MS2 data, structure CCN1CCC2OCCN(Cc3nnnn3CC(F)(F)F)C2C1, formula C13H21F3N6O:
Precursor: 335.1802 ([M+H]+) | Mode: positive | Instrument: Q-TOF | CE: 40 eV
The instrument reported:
[70.0662,20],[72.0816,96],[80.0504,28],[82.0660,46],[84.0816,47],[88.0765,138],[96.0815,512],[98.0970,37],[108.0813,283],[110.0971,59],[111.0685,24],[112.0762,63],[112.1128,22],[126.0919,1000],[128.1073,29],[137.0329,48],[140.1075,26],[183.1498,95]
